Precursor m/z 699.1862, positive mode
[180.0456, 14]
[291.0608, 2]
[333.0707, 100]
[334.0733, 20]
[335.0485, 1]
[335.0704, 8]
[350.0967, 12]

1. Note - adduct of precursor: [2M+H]+
2. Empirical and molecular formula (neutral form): C16H16FN3O3S
3. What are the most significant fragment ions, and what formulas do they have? 180.0456 C9H7FNO2+
4. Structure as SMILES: CC(=O)Nc1ccc(F)c(C(=O)Nc2sc(C)c(C)c2C(N)=O)c1
5. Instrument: Bruker timsTOF Pro 2
6. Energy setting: stepped 20/40/60 eV
7. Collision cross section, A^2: 245.0
